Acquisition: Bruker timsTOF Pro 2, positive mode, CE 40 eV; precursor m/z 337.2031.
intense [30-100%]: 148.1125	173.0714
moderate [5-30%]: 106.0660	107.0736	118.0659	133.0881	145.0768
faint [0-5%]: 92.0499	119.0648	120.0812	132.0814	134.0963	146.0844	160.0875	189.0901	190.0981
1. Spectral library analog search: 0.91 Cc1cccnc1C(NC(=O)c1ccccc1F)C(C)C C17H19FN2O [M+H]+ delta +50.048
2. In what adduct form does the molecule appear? [M+H]+
3. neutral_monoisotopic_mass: 336.1950
4. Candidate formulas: C17H33FOS2 (+0.4 ppm), C20H24N4O (+2.4 ppm), C10H25FN10S (-3.0 ppm), C13H21FN10 (+7.0 ppm), C17H30F2O2S (+7.0 ppm); 25 CHNOPSFCl formulas within 10 ppm
5. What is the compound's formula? C20H24N4O
6. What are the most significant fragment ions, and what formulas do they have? 173.0714 C10H9N2O+, 148.1125 C10H14N+, 145.0768 C9H9N2+, 133.0881 C9H11N+, 132.0814 C9H10N+, 118.0659 C8H8N+, 107.0736 C7H9N+, 106.0660 C7H8N+
7. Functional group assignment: secondary amine; pyridine; pyrimidine
8. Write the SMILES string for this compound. Cc1cccnc1C(NCc1cc(=O)n2cccc(C)c2n1)C(C)C
